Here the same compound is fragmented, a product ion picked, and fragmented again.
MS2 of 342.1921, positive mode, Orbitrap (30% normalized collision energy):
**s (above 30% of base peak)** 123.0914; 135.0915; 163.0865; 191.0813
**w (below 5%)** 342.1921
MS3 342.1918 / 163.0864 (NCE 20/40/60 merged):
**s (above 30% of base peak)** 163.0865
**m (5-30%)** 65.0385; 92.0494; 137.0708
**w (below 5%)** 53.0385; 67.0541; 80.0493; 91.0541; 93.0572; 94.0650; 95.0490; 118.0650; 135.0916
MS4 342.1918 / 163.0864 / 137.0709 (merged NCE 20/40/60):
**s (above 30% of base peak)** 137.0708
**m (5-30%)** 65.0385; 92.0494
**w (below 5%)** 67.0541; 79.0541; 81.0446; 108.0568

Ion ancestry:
C18H24N5O2+, minus C9H13N3O gives C9H11N2O+, minus C2H2 gives C7H9N2O+
1. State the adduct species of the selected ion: [M+H]+
2. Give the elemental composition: C18H23N5O2
3. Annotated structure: CC(C(=O)NCc1cccnc1N(C)C)n1nc2c(cc1=O)CCC2
